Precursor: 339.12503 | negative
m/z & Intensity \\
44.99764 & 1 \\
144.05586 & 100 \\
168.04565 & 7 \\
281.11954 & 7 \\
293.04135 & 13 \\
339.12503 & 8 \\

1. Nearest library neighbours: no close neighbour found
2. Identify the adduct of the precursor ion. [M-H]-
3. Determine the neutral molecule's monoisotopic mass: 340.1336
4. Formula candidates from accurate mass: C15H23F3O3S (+0.9 ppm), C14H22F2O7 (-3.1 ppm), C11H25N4O4PS (-3.3 ppm), C18H17FN4O2 (-3.7 ppm); 30 CHNOPSFCl formulas within 5 ppm
5. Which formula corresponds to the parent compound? C18H17FN4O2
6. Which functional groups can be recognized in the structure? amide, benzene ring, pyridine, pyrazole, aryl fluoride
7. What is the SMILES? O=C(COc1ccc(F)cc1)NCCn1cc(-c2ccncc2)cn1
8. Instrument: Orbitrap ID-X
9. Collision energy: NCE 15%
